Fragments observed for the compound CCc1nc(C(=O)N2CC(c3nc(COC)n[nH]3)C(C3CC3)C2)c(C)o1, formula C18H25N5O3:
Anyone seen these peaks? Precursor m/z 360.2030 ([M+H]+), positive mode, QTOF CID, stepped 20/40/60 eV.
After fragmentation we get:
**high [above 30% of base peak]** 138.056, 360.204
**mid [5-30%]** 96.045, 110.061, 328.178
**low [below 5%]** 249.135
CCS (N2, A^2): 187.9
